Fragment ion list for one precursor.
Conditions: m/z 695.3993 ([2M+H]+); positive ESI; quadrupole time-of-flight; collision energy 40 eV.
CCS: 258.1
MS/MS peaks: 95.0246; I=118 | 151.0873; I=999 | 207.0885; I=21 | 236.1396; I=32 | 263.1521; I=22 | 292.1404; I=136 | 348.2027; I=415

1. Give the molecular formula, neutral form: C17H25N5O3
2. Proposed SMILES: CC(C)c1nnc(C2COCCN2C(=O)c2cnn(C(C)(C)C)c2)o1
